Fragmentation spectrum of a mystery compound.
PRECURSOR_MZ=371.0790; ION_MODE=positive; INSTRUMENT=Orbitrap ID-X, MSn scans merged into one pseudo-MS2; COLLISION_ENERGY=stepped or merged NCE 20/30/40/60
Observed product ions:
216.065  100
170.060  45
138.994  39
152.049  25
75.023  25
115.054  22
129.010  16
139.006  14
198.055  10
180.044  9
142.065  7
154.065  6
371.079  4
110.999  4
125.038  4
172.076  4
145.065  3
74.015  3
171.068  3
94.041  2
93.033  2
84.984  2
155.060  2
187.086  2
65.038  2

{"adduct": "[M+H]+", "formula": "C19H15ClN2O4", "smiles": "O=C(NC(Cc1cc(=O)[nH]c2ccccc12)C(=O)O)c1ccc(Cl)cc1", "name": "rebamipide"}
